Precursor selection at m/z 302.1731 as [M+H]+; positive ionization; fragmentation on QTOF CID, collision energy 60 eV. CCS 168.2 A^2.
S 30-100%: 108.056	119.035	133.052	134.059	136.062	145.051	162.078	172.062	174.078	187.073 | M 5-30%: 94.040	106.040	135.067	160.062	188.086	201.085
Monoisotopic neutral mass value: 301.1651. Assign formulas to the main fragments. 187.073 C8H7N6+; 174.078 C8H8N5+; 172.062 C8H6N5+; 162.078 C7H8N5+; 145.051 C7H5N4+; 135.067 C6H7N4+; 133.052 C6H5N4+; 119.035 C5H3N4+. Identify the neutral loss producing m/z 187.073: C6H13NO. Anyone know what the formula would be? C14H19N7O. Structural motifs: amide; aniline nitrogen; piperidine; pyrazole; pyrimidine. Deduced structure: c1ccn(-c2ncnc(N3CCC(C(=O)NC)CC3)c2N)n1.
